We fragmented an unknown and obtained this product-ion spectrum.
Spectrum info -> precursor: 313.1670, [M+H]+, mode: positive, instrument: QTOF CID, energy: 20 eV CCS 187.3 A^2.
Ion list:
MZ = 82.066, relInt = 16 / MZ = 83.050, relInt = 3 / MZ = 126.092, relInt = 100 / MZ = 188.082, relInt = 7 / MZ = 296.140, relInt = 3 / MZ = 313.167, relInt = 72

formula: C17H20N4O2
name: 2-(piperidin-4-yl)-N-[4-(pyrazin-2-yloxy)phenyl]acetamide
smiles: O=C(CC1CCNCC1)Nc1ccc(Oc2cnccn2)cc1
